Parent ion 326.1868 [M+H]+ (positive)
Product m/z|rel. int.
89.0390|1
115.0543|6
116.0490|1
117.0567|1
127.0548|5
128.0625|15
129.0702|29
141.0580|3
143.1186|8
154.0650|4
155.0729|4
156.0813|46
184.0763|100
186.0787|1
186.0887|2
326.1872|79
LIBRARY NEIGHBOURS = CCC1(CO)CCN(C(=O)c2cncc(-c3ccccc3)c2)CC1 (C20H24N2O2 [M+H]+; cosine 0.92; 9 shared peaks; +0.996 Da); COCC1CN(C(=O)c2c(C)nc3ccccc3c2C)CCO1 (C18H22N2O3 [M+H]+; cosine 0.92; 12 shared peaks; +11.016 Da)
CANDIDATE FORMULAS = C19H23N3O2 (+1.5 ppm), C11H27N5O4S (+3.5 ppm), C11H28ClN7S (-6.2 ppm), C12H28N3O5P (+8.8 ppm); 27 CHNOPSFCl formulas within 10 ppm
FORMULA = C19H23N3O2
FRAGMENTS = 184.0763 C12H10NO+, 156.0813 C11H10N+, 143.1186 C7H15N2O+
RDBE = 10
GROUPS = amide, tertiary amine, benzene ring, pyridine, morpholine, pyrrolidine
SMILES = Cc1nc2ccccc2c(C)c1C(=O)N1CC2OCCN(C)C2C1
INSTRUMENT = Bruker timsTOF Pro 2
COLLISION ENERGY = 20/40/60 eV combined
CCS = 177.6
